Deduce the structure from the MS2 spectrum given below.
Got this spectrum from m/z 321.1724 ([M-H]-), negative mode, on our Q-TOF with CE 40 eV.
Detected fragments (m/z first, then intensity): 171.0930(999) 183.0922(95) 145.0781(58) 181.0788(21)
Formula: C19H22N4O
Name: 2-[1-(1,5-dimethyl-1H-pyrrole-2-carbonyl)pyrrolidin-2-yl]-5-methyl-1H-1,3-benzodiazole
Smiles: C(=O)(c1ccc(C)n1C)N1CCCC1c1nc2cc(C)ccc2[nH]1
